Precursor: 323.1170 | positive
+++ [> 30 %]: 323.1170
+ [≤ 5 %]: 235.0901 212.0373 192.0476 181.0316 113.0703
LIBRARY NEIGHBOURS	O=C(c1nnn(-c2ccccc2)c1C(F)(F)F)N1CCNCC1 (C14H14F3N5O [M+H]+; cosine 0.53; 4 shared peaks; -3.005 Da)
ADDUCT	[M+H]+
FORMULA	C14H18N4O3S
PRECURSOR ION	C14H19N4O3S+
INSTRUMENT	Orbitrap ID-X
COLLISION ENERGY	20% (normalized)
